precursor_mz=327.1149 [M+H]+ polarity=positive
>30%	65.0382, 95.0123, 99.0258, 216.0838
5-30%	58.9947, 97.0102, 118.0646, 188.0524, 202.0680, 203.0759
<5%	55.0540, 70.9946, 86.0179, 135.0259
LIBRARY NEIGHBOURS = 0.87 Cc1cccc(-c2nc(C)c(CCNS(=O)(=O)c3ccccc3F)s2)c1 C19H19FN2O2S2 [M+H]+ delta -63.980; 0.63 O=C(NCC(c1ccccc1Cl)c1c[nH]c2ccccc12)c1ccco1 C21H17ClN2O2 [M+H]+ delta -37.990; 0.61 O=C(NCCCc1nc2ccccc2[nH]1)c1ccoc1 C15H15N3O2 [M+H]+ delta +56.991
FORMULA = C18H18N2O2S
FRAGMENTS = 216.0838 C13H14NS+, 203.0759 C12H13NS+, 202.0680 C12H12NS+, 188.0524 C11H10NS+, 97.0102 C5H5S+, 95.0123 C5H3O2+
GROUPS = amide; benzene ring; furan; thiazole
SMILES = Cc1cccc(-c2nc(C)c(CCNC(=O)c3ccco3)s2)c1
INSTRUMENT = Orbitrap ID-X
COLLISION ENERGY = 60% (normalized)
